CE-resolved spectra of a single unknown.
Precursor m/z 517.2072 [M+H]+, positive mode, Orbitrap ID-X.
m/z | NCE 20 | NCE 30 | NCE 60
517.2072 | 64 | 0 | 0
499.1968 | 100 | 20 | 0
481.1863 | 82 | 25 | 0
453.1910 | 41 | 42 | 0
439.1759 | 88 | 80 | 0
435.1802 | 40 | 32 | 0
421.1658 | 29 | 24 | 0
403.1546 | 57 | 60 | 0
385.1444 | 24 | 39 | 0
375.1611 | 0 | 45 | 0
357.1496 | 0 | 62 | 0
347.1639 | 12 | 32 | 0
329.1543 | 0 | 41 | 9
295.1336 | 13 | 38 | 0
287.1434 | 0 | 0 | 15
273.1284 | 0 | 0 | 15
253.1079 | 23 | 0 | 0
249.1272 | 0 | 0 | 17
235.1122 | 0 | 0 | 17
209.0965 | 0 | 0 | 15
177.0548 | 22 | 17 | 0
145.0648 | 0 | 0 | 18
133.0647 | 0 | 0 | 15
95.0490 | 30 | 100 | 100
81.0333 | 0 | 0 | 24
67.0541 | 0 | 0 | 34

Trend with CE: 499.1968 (C27H31O9+) dominant early, 95.0490 (C6H7O+) dominant late.
Q: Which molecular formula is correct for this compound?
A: C27H32O10
Q: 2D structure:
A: C(O)(C(=O)OC)C1C2(C)CC3(O)C(C(=O)C2O)C24OC25CC(=O)OC(c2ccoc2)C5(C)CCC4C13C
Q: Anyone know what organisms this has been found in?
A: Khaya senegalensis, Khaya ivorensis, Khaya grandifoliola
